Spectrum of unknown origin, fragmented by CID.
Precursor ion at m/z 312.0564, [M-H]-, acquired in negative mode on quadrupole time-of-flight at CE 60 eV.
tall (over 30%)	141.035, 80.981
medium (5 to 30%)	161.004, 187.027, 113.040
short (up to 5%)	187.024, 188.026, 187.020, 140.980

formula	C14H11N5O2S
smiles	O=C(NCc1nnn[nH]1)c1cc2c(s1)-c1ccccc1OC2
